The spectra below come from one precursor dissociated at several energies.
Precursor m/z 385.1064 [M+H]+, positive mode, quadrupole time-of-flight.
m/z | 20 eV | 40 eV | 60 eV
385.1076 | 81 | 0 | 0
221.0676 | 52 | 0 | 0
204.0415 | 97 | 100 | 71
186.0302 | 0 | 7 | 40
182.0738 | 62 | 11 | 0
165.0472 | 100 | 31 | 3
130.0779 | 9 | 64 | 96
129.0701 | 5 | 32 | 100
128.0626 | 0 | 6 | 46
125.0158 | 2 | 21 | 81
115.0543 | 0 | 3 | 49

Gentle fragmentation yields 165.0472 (C10H10Cl+) as the main ion, while stronger fragmentation makes 129.0701 (C10H9+) the main ion.
Fragments	221.0676 C9H9N4O3+, 186.0302 C9H4N3O2+, 182.0738 C10H13ClN+, 165.0472 C10H10Cl+, 130.0779 C10H10+, 129.0701 C10H9+, 128.0626 C10H8+, 125.0158 C7H6Cl+
Formula	C19H17ClN4O3
Smiles	Cc1cc(C(=O)NCC2(c3ccccc3Cl)CC2)nc2nc(O)[nH]c(=O)c12
Name	N-{[1-(2-chlorophenyl)cyclopropyl]methyl}-2-hydroxy-5-methyl-4-oxo-3H,4H-pyrido[2,3-d]pyrimidine-7-carboxamide
